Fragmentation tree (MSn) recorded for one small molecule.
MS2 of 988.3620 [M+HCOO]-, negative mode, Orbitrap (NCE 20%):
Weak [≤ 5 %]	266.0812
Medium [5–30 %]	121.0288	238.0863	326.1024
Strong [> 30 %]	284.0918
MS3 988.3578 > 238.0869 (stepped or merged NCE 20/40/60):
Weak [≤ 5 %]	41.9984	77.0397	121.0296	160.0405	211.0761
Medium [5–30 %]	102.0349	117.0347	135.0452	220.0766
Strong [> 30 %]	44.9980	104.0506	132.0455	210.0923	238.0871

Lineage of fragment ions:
C51H58NO19- -(C36H46O17)-> C15H12NO2-
- Composition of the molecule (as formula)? C50H57NO17
- Annotation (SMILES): CC(=O)OC12COC1CC(OC1OCC(O)C(O)C1O)C1(C)C(=O)C(O)C3=C(C)C(OC(=O)C(O)C(NC(=O)c4ccccc4)c4ccccc4)CC(O)(C(OC(=O)c4ccccc4)C21)C3(C)C
- What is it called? 10-Deacetyl-7-xylosyl Paclitaxel
- Which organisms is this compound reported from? Taxus cuspidata, Taxus baccata and 1 more
